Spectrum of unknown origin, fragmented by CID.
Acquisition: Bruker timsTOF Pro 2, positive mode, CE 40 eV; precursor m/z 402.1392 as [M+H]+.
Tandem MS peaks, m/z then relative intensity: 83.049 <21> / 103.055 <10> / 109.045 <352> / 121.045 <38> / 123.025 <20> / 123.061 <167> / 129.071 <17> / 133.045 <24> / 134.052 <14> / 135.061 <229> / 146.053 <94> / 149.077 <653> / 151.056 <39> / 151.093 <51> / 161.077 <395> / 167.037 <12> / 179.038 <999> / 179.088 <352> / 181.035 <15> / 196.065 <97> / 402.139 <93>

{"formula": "C21H21ClFN3O2", "smiles": "Cn1c(CNC(=O)C2(c3cccc(F)c3)CCOCC2)nc2cc(Cl)ccc21", "name": "N-[(5-chloro-1-methyl-1H-1,3-benzodiazol-2-yl)methyl]-4-(3-fluorophenyl)oxane-4-carboxamide"}
